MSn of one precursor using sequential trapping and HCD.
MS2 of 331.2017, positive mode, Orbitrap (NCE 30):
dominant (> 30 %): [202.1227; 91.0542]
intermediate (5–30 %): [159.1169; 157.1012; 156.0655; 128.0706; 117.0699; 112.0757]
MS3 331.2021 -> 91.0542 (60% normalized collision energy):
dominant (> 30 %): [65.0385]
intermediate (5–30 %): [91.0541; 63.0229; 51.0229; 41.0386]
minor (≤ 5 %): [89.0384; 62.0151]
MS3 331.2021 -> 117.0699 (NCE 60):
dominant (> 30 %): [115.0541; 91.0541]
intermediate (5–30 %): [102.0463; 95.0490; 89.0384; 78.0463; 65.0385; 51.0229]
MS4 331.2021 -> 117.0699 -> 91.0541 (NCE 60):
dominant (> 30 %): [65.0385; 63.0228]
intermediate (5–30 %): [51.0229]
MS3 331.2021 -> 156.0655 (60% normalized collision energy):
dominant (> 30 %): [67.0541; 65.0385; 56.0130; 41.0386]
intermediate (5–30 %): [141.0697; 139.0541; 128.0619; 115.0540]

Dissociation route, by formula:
C19H27N2O3+ -(C12H20N2O3)-> C7H7+
C19H27N2O3+ -(C10H18N2O3)-> C9H9+ -(C2H2)-> C7H7+
C19H27N2O3+ -(C12H17N)-> C7H10NO3+
adduct	[M+H]+
formula	C19H26N2O3
smiles	O=C(O)C1CCN(C(=O)N2CCC(Cc3ccccc3)CC2)CC1
